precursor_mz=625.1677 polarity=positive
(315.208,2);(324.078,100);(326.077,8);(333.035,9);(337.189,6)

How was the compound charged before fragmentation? [2M+Na]+
Neutral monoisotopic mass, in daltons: 301.0885
From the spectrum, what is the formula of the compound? C15H15N3O2S
Which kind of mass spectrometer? Bruker timsTOF Pro 2
Collision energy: 20/40/60 eV combined
CCS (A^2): 254.4
